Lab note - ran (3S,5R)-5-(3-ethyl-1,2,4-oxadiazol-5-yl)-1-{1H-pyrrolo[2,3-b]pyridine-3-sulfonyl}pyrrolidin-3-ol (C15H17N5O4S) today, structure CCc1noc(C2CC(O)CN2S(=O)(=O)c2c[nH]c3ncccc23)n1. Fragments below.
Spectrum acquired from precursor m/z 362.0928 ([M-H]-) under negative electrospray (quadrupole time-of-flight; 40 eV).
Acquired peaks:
	115.0305|5 [C7H3N2-]
	116.0387|66 [C7H4N2-]
	117.0460|100 [C7H5N2-]
	132.0331|36
	142.0410|4
	164.0824|3 [C8H10N3O-]
	179.9998|69
	264.0443|9 [C11H10N3O3S-]
	362.0923|2 [C15H16N5O4S-]
Ion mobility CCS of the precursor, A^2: 177.0
